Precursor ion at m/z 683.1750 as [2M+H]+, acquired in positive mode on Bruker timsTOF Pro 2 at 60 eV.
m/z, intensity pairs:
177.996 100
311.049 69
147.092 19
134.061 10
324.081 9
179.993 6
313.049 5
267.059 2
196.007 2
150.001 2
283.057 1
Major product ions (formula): 177.996 C8H4NO2S+, 147.092 C9H11N2+, 134.061 C8H8NO+
Composition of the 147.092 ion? C9H11N2+
Write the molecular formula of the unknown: C17H15N3O3S
Proposed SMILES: CNC(=O)c1ccc(C)c(NC(=O)c2csc(-c3ccoc3)n2)c1
